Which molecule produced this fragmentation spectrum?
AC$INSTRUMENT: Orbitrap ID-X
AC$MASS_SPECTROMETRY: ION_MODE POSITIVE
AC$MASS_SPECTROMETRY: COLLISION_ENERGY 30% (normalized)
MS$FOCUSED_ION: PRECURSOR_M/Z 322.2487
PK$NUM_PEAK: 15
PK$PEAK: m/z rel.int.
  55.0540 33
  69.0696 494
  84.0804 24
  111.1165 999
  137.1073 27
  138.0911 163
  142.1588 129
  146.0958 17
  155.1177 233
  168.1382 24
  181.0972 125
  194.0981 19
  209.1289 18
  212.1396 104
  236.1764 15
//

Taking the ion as [M+H]+, the neutral mass is 322.2487 - 1.0073 = 321.2414 Da.
My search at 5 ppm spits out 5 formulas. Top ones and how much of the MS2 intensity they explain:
C18H31N3O2 -0.6 ppm, 99%
C13H32ClN7 +2.0 ppm, 70%
C11H31N9S -2.8 ppm, 79%
C11H28FN9O +4.2 ppm, 80%
Peak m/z 181.0972 is consistent with C9H13N2O2+, a subformula of C18H31N3O2 but not of C11H28FN9O.
Final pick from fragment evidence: C18H31N3O2, at -0.6 ppm, RDBE 5.
Working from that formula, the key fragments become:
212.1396 C10H18N3O2+, loss of C8H14
181.0972 C9H13N2O2+, loss of C9H19N
155.1177 C8H15N2O+, loss of C10H17NO
142.1588 C9H20N+, loss of C9H12N2O2
138.0911 C8H12NO+, loss of C10H20N2O
111.1165 C8H15+, loss of C10H17N3O2
69.0696 C5H9+, loss of C13H23N3O2
55.0540 C4H7+, loss of C14H25N3O2
Verdict: C1CC(N(C)C(=O)NCC(C)c2c(C)noc2C)CCC1(C)C (formula C18H31N3O2).
